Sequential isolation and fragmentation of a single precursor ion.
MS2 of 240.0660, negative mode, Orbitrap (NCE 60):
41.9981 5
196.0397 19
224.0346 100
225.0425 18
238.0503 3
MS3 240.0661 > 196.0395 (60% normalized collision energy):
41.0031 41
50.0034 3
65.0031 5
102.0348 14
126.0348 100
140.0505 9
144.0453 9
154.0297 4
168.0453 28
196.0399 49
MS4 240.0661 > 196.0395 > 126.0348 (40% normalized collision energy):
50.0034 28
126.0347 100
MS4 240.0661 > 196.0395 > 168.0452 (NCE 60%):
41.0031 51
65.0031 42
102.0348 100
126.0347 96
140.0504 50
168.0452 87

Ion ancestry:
C14H10NO3- -(C2H4O)-> C12H6NO2- -(C3H2O2)-> C9H4N-
C14H10NO3- -(C2H4O)-> C12H6NO2- -(CO)-> C11H6NO-
ADDUCT: [M-H]-
FORMULA: C14H11NO3
SMILES: CC1(C)C(=O)NC2=C1C(=O)C(=O)c1ccccc12
